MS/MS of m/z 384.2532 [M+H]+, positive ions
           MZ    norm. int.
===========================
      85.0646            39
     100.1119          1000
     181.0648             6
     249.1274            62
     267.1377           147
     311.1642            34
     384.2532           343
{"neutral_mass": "383.2460", "candidate_formulas": "C24H33NO3 (-0.3 ppm), C14H31F2N7O3 (+0.7 ppm), C16H37N3O5S (+1.4 ppm), C19H33F4NO2 (+3.1 ppm); 16 CHNOPSFCl formulas within 5 ppm", "formula": "C24H33NO3", "smiles": "CCN(CC)CCOC(=O)C(Cc1cccc2ccccc12)CC1CCCO1", "instrument": "Orbitrap ID-X", "collision_energy": "20% (normalized)"}
